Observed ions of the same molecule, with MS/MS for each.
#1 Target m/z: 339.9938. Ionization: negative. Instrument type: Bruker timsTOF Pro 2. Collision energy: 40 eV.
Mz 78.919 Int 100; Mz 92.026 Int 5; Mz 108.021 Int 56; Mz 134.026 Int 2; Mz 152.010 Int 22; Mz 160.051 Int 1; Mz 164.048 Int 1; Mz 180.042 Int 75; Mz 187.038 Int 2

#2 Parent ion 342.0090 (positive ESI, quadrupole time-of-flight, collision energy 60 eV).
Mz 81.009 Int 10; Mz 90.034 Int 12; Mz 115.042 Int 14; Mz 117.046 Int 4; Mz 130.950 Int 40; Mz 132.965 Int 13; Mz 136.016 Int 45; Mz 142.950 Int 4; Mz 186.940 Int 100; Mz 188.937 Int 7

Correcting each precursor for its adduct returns 341.0011 from 339.9938 as [M-H]-; 341.0017 from 342.0090 as [M+H]+.
formula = C12H12BrN3O4
fragments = from the [M+H]+ precursor, 186.940 C6H4BrO2+, 136.016 C5H2N3O2+, 132.965 C4H6Br+, 130.950 C4H4Br+, 90.034 C6H4N+
smiles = CCOC(=O)c1cc(NC(=O)c2oc(Br)cc2C)[nH]n1
